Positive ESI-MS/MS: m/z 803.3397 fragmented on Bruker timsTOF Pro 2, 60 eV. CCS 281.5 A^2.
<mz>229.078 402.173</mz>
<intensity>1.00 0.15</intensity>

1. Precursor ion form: [2M+H]+
2. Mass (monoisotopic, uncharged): 401.1652
3. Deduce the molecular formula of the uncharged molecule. C23H20FN5O
4. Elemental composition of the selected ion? C46H41F2N10O2+
